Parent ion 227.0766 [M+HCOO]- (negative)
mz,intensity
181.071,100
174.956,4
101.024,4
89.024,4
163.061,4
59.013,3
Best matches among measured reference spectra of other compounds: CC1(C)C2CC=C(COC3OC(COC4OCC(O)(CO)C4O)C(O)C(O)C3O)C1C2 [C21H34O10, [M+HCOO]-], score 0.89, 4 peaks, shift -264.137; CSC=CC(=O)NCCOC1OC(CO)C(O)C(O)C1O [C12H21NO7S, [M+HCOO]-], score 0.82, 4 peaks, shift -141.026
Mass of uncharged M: 182.0790
Formula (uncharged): C6H14O6
Detected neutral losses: CH2O2 (formic acid from the adduct) to 181.071
Compound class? Organooxygen compounds / Carbohydrates and carbohydrate conjugates
Structural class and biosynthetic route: Carbohydrates > Saccharides
Structure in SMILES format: OCC(O)C(O)C(O)C(O)CO
Known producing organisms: Theonella swinhoei, Aronia melanocarpa and 88 more
MS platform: Orbitrap ID-X
CE: 20% (normalized)
